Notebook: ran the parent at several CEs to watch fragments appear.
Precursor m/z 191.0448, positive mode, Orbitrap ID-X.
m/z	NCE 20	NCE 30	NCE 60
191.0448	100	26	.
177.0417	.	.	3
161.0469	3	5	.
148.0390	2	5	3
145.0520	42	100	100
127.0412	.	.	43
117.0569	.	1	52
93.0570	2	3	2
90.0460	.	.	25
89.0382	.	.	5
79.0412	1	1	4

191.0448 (C9H7N2O3+) rules the low-energy spectrum, and 145.0520 (C9H7NO+) rules the high-energy one.
- which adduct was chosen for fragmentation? [M+H]+
- Fragment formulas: 145.0520 C9H7NO+, 127.0412 C9H5N+, 117.0569 C8H7N+
- Top-ranked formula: C9H6N2O3
- Elucidated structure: c1cc(O)c2ncccc2c1[N+](=O)[O-]
- Which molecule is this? Nitroxoline
